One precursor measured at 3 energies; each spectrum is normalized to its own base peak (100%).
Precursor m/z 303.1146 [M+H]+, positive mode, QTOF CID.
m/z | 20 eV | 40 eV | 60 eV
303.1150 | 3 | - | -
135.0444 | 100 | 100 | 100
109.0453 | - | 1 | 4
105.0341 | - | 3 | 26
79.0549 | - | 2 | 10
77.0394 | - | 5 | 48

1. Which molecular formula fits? C16H15FN2O3
2. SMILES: O=C(NCc1ccc(F)cc1)NCc1ccc2c(c1)OCO2
